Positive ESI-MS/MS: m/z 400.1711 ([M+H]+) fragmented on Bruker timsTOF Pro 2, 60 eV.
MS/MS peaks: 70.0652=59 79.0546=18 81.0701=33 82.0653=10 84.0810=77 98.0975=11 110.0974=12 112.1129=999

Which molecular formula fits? C18H26FN3O4S. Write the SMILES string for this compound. CN1CCCCC1CN1CCN(S(=O)(=O)c2cc(F)cc(C(=O)O)c2)CC1. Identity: 3-fluoro-5-({4-[(1-methylpiperidin-2-yl)methyl]piperazin-1-yl}sulfonyl)benzoic acid.
